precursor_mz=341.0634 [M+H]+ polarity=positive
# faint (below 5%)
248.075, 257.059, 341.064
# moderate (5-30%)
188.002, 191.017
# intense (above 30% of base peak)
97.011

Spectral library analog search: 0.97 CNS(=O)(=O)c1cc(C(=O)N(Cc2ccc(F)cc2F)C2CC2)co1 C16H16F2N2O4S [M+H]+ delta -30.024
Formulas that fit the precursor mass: C14H16N2O4S2 (+2.9 ppm), C9H18ClFO10 (-3.3 ppm), C17H13ClN4S (+3.5 ppm); 120 CHNOPSFCl formulas within 10 ppm
Deduce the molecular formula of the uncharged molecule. C14H16N2O4S2
Structure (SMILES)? CNS(=O)(=O)c1cc(C(=O)N(Cc2ccsc2)C2CC2)co1
Instrument: Bruker timsTOF Pro 2
Which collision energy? 20 eV
Collision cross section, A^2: 246.8
